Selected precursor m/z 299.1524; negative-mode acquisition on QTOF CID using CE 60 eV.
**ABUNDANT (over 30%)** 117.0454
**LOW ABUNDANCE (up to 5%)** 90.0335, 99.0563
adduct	[M-H]-
neutral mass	300.1586
candidate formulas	C10H26Cl2N6 (+0.3 ppm), C16H20N4O2 (+3.5 ppm), C12H25FO7 (+4.1 ppm), C11H21ClN8 (+6.4 ppm); 25 CHNOPSFCl formulas within 10 ppm
formula	C16H20N4O2
fragments	117.0454 C7H5N2-
smiles	CNC(=O)C1CCCN1CCC(=O)Nc1ccccc1C#N
name	1-{2-[(2-cyanophenyl)carbamoyl]ethyl}-N-methylpyrrolidine-2-carboxamide
